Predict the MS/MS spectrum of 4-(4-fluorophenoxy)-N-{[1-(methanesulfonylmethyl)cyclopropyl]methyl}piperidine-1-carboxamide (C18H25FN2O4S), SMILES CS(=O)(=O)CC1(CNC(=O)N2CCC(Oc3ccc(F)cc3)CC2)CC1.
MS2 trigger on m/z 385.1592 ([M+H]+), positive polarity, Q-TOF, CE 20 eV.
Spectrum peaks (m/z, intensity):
strong (>30%): 196.1137 [C11H15FNO+] 222.0932 [C12H13FNO2+] 385.1600 [C18H26FN2O4S+]
medium (5-30%): 84.0808 [C5H10N+] 147.0480 [C6H11O2S+] 273.1271 [C12H21N2O3S+]
weak (<5%): 110.0606 [C6H8NO+] 239.1194 [C12H16FN2O2+] 305.1665 [C17H22FN2O2+]
Collision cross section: 193.8
